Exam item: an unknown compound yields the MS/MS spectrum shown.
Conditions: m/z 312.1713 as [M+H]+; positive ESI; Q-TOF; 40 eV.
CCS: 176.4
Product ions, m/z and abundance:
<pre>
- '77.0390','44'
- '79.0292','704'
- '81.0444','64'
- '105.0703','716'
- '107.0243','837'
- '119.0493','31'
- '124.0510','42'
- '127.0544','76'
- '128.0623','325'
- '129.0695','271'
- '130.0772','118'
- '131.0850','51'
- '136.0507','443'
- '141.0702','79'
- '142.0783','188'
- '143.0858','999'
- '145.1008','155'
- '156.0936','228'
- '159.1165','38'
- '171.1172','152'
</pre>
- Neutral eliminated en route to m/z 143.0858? C7H11N3O2
- Deduce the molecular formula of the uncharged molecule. C18H21N3O2
- Number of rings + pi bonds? 10
- Which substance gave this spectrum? N-{[2-(4-methylphenyl)oxan-3-yl]methyl}pyrazine-2-carboxamide
- Annotated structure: Cc1ccc(C2OCCCC2CNC(=O)c2cnccn2)cc1
